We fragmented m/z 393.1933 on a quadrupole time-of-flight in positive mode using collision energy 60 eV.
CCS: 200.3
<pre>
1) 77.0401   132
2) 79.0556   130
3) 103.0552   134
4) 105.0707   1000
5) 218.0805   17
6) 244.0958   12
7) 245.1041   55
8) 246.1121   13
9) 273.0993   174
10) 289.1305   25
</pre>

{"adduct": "[M+H]+", "candidate_formulas": "C15H24N10OS (+1.3 ppm), C15H29F4N2O3P (+2.1 ppm), C22H24N4O3 (+3.0 ppm), C15H32F3N2O2PS (-3.6 ppm), C19H30F2O4S (+7.0 ppm); 90 CHNOPSFCl formulas within 10 ppm", "formula": "C22H24N4O3", "smiles": "CCCc1nc2c3cc(OC)c(OC)cc3n(Cc3ccc(C)cc3)c(=O)n2n1"}
